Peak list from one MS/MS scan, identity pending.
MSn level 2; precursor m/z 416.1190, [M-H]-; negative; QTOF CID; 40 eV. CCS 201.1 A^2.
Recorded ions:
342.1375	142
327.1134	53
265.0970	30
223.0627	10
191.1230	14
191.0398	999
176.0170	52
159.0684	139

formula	C22H19N5O2S
smiles	Cn1c(SCC(=O)Nc2ccc(Oc3ccccc3)cc2)nnc1-c1ccncc1
name	2-{[4-methyl-5-(pyridin-4-yl)-4H-1,2,4-triazol-3-yl]sulfanyl}-N-(4-phenoxyphenyl)acetamide
